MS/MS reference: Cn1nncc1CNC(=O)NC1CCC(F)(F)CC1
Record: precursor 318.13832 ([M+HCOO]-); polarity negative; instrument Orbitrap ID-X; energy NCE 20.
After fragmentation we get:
> 44.99802;36
> 252.12764;8
> 272.13397;100
> 318.14002;3
